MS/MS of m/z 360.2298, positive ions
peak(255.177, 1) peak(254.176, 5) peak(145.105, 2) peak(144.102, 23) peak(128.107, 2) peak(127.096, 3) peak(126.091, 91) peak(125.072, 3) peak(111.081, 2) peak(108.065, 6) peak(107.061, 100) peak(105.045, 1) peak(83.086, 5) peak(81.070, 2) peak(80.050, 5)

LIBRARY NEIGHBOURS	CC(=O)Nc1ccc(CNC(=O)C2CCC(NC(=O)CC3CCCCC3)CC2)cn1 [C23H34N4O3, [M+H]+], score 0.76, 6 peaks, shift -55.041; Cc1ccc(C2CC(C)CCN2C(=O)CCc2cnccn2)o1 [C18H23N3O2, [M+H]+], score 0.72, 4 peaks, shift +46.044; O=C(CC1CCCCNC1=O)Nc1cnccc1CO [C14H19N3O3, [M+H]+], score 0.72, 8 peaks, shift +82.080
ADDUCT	[M+H]+
FORMULA	C20H29N3O3
GROUPS	amide, alcohol, pyridine
SMILES	C1(C(=O)Nc2cnccc2CO)CCC(NC(=O)CC2CCCC2)CC1
NAME	4-(2-cyclopentylacetamido)-N-[4-(hydroxymethyl)pyridin-3-yl]cyclohexane-1-carboxamide
INSTRUMENT	Bruker timsTOF Pro 2
COLLISION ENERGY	40 eV
